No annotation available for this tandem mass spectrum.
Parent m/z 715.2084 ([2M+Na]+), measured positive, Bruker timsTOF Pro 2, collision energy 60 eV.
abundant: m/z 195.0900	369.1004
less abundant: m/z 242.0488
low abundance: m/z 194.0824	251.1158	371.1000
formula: C16H18N4O3S
smiles: CCc1nc(CS(=O)(=O)c2nccn2-c2ccc(C)cc2C)no1
name: 3-({[1-(2,4-dimethylphenyl)-1H-imidazol-2-yl]sulfonyl}methyl)-5-ethyl-1,2,4-oxadiazole
